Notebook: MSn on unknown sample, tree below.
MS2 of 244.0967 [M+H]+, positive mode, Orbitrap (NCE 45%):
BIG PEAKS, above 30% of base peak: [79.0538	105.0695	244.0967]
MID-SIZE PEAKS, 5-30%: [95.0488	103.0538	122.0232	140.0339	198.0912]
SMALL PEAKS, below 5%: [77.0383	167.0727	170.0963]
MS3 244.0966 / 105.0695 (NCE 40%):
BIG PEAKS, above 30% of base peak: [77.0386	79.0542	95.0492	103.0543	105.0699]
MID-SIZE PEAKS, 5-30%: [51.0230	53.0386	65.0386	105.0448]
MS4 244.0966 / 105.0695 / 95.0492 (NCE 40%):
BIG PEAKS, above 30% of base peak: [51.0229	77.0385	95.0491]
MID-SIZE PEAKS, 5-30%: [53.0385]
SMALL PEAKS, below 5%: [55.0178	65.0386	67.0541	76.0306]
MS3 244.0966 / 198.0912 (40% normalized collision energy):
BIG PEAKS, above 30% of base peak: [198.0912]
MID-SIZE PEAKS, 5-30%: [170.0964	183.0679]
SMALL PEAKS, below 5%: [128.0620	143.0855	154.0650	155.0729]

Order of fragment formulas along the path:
C14H14NO3+, minus C6H5NO3 gives C8H9+
C14H14NO3+, minus CH2O2 gives C13H12NO+
formula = C14H13NO3
smiles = Cc1ccc(-n2cc(C(=O)O)ccc2=O)cc1C
